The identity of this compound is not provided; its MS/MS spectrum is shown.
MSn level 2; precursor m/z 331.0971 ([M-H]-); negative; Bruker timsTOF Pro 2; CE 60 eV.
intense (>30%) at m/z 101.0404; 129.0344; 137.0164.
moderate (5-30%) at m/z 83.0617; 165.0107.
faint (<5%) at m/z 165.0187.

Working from [M-H]-: M = 331.0971 + 1.0073 = 332.1044 Da.
Mass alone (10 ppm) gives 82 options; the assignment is C16H17ClN4O2, error +1.1 ppm, RDBE 10.
My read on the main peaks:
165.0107 C9H6ClO-, loss of C7H10N4O
137.0164 C8H6Cl-, loss of C8H10N4O2
129.0344 C9H5O-, loss of C7H11ClN4O
101.0404 C8H5-, loss of C8H11ClN4O2
Spectrum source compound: Cc1c(C(=O)NCc2nncn2C(C)C)oc2ccc(Cl)cc12, C16H17ClN4O2.
